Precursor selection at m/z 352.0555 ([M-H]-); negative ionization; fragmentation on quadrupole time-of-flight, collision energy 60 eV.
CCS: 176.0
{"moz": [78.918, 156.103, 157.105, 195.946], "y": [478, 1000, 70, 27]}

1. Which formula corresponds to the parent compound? C16H20BrNO3
2. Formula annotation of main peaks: 156.103 C8H14NO2-; 78.918 Br-
3. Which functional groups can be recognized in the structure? carboxylic acid, amide, benzene ring, piperidine, aryl bromide
4. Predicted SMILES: O=C(O)CCC1CCCN(C(=O)Cc2cccc(Br)c2)C1
5. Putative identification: 3-{1-[2-(3-bromophenyl)acetyl]piperidin-3-yl}propanoic acid
